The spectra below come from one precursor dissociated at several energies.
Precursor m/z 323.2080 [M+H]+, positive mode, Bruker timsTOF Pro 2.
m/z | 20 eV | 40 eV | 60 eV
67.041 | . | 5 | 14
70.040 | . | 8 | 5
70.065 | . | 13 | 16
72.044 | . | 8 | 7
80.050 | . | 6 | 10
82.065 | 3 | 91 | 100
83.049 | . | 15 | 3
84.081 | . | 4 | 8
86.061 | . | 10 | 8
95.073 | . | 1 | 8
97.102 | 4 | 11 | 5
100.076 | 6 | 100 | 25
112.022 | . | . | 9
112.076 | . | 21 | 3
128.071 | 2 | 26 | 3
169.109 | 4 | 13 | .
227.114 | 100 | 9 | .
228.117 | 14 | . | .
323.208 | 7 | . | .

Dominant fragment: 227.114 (C9H15N4O3+) at low energy, 82.065 (C5H8N+) at high energy.
{"formula": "C16H26N4O3", "name": "1-{3-hydroxy-3-[(1H-1,2,3-triazol-1-yl)methyl]pyrrolidin-1-yl}-2-[(4-methylcyclohexyl)oxy]ethan-1-one", "smiles": "CC1CCC(OCC(=O)N2CCC(O)(Cn3ccnn3)C2)CC1"}
